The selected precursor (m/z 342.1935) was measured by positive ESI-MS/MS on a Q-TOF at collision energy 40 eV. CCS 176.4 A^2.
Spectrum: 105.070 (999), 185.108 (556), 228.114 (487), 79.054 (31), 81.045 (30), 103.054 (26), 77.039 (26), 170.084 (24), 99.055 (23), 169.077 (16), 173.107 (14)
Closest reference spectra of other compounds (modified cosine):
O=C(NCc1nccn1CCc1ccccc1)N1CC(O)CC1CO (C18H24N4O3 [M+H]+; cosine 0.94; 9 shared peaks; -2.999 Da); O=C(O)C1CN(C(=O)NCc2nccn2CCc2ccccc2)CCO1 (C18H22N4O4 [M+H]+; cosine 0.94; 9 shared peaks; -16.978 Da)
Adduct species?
[M+H]+
Candidate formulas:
C16H28N3O3P (-1.8 ppm), C18H23N5O2 (+3.1 ppm), C18H31NOS2 (+4.4 ppm), C12H28ClN5O4 (+9.5 ppm); 30 CHNOPSFCl formulas within 10 ppm
What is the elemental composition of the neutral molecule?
C18H23N5O2
Structural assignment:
O=C1CCN(C(=O)NCc2nccn2CCc2ccccc2)CCN1
